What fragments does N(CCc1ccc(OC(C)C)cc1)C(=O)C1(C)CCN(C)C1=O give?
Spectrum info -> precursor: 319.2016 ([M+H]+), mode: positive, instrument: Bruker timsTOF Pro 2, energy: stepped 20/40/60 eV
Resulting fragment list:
121.065 100 C8H9O+
163.112 42 C11H15O+
319.202 27 C18H27N2O3+
277.155 18 C15H21N2O3+
103.055 18 C8H7+
77.039 17 C6H5+
91.055 12 C7H7+
93.070 11 C7H9+
CCS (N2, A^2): 177.5
